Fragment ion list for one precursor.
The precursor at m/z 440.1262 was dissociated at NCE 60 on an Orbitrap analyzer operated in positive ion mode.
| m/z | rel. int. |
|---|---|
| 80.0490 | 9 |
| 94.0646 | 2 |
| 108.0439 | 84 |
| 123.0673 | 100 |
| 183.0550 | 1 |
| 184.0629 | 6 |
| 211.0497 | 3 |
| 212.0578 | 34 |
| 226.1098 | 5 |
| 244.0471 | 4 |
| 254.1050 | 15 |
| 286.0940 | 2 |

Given [M+H]+, one obtains M = 440.1262 - 1.0073 = 439.1189 Da.
Accurate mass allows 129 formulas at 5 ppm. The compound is C22H21N3O5S (-2.9 ppm, 14 rings plus double bonds).
How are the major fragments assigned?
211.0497 C12H7N2O2+, loss of C10H15NO3S
123.0673 C7H9NO+, loss of C15H13N2O4S
108.0439 C6H6NO+, loss of C16H16N2O4S
80.0490 C5H6N+, loss of C17H16N2O5S
Structure: CCCN1C(=O)c2cc(S(=O)(=O)Nc3ccccc3OC)ccc2Oc2cccnc21 (C22H21N3O5S).
